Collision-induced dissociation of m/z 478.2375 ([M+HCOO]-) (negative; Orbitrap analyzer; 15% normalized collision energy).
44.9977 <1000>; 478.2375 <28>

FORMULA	C23H35N3O3S
PRECURSOR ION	C24H36N3O5S-
NAME	2-(AZEPANE-1-CARBONYL)-N-[3-(MORPHOLIN-4-YL)PROPYL]-4,5,6,7-TETRAHYDRO-1-BENZOTHIOPHENE-5-CARBOXAMIDE
SMILES	O=C(NCCCN1CCOCC1)C1CCc2sc(C(=O)N3CCCCCC3)cc2C1
